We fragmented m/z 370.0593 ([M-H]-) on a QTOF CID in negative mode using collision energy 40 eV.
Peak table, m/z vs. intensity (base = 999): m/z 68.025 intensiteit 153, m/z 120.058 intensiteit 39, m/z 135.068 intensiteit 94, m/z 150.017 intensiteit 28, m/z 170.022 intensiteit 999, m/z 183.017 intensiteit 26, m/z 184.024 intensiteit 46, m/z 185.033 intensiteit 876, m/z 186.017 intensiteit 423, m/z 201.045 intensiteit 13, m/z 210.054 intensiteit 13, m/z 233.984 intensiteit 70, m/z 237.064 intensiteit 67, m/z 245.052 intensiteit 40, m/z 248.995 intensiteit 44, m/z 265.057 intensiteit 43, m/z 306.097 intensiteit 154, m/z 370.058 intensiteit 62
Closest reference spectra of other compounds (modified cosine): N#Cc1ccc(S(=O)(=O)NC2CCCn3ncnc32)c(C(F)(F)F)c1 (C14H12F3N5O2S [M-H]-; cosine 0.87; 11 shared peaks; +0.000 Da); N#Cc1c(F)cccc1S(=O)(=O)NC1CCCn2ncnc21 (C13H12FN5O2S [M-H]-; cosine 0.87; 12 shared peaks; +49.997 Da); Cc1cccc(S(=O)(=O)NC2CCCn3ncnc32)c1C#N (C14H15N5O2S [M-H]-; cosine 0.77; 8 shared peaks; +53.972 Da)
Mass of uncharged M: 371.0664
Candidate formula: C14H12F3N5O2S
Identify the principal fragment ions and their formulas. 248.995 C8H4F3N2O2S-; 233.984 C8H3F3NO2S-; 170.022 C8H3F3N-; 135.068 C6H7N4-; 68.025 C2H2N3-
Q: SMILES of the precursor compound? N#Cc1ccc(S(=O)(=O)NC2CCCn3ncnc32)cc1C(F)(F)F
